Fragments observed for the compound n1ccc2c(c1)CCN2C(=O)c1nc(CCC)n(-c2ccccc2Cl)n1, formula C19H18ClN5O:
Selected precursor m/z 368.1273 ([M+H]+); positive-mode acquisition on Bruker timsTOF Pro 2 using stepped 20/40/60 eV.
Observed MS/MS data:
99.000 (13), 111.000 (12), 119.061 (11), 139.006 (4), 147.056 (2), 151.006 (36), 179.001 (4), 248.059 (39), 304.120 (2), 368.128 (100)
Ion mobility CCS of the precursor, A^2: 193.8
